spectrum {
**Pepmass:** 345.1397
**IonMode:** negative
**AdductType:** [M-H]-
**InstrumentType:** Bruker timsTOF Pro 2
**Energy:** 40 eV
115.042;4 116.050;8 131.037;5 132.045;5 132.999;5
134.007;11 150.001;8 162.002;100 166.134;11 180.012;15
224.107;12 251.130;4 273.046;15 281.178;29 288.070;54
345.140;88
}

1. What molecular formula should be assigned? C17H22N4O2S
2. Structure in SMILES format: c1cc(C#N)cc(S(=O)(=O)Nc2cc(CC(C)(C)C)nn2C)c1C
